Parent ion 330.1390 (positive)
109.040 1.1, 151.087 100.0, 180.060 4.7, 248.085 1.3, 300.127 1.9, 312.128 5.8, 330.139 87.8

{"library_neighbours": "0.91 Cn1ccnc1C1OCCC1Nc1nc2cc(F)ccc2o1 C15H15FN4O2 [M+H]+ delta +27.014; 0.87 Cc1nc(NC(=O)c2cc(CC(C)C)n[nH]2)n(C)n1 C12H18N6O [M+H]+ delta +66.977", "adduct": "[M+H]+", "candidate_formulas": "C16H19N5OS (+2.1 ppm), C15H21ClFN3O2 (+3.3 ppm), C13H29ClNO2PS (-8.5 ppm); 45 CHNOPSFCl formulas within 10 ppm", "formula": "C16H19N5OS", "fragments": "312.128 C16H18N5S+, 180.060 C8H10N3S+, 151.087 C8H11N2O+", "smiles": "Cc1nc(NC2CCOC2c2nccn2C)c2c(C)csc2n1", "instrument": "Bruker timsTOF Pro 2", "collision_energy": "20 eV", "ccs": "173.7"}
